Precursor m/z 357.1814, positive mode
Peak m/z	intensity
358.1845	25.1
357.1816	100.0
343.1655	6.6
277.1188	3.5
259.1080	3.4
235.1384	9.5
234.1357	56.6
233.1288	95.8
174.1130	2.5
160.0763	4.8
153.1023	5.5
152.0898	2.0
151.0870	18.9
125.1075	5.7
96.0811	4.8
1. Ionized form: [M+H]+
2. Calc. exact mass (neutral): 356.1736
3. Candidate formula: C20H24N2O4
4. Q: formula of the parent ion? C20H25N2O4+
5. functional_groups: amide; methoxy; tertiary amine; benzene ring; pyrrolidine; furan
6. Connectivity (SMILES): c1(COc2ccccc2OC)ccc(C(=O)N2CC3CCN(C)C3C2)o1
7. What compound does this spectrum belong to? rac-(3aR,6aR)-5-{5-[(2-methoxyphenoxy)methyl]furan-2-carbonyl}-1-methyl-octahydropyrrolo[3,4-b]pyrrole
8. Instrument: Bruker timsTOF Pro 2
9. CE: 20 eV
10. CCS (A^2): 179.5
